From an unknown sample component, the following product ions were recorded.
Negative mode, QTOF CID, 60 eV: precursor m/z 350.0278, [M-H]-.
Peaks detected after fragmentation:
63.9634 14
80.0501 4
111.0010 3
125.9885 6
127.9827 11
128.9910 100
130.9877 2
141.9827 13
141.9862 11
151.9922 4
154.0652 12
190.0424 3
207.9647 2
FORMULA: C13H15ClFNO5S
GROUPS: carboxylic acid; methoxy; sulfonamide; benzene ring; pyrrolidine; aryl fluoride; aryl chloride
SMILES: c1ccc(Cl)c(F)c1S(=O)(=O)N1CCCC1(COC)C(=O)O
NAME: 1-(3-chloro-2-fluorobenzenesulfonyl)-2-(methoxymethyl)pyrrolidine-2-carboxylic acid
